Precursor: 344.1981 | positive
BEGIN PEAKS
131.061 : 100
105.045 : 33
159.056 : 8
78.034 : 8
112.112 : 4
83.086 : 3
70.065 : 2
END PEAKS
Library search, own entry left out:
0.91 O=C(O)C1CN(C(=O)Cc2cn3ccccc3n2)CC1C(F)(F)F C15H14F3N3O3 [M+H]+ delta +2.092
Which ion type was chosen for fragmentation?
[M+H]+
Formula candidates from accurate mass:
C13H31Cl2N5O (+0.8 ppm), C10H30N7O2PS (-3.2 ppm), C19H25N3O3 (+3.6 ppm), C12H22FN9O2 (+8.1 ppm); 39 CHNOPSFCl formulas within 10 ppm
What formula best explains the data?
C19H25N3O3
Main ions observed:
159.056 C9H7N2O+, 131.061 C8H7N2+, 78.034 C5H4N+
Note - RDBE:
9
Structural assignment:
c1cccc2nc(CC(=O)N3CCC(C(=O)OCC)(C(C)C)C3)cn12
Instrument:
Bruker timsTOF Pro 2
Which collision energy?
60 eV
CCS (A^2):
186.5
